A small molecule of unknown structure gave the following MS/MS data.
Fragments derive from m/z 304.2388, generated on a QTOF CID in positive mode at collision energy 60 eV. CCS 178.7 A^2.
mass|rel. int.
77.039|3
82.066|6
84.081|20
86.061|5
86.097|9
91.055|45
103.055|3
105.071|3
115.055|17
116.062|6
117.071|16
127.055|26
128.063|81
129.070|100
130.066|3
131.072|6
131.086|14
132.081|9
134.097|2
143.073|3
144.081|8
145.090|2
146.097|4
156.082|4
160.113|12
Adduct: [M+H]+
Formula: C18H29N3O
Rdbe: 6
Groups: alcohol, primary amine, tertiary amine, benzene ring, pyrrolidine
Smiles: CN(CC(O)CN1CC(CN)C(c2ccccc2)C1)C1CC1
Name: 1-[(3R,4R)-3-(aminomethyl)-4-phenylpyrrolidin-1-yl]-3-[cyclopropyl(methyl)amino]propan-2-ol
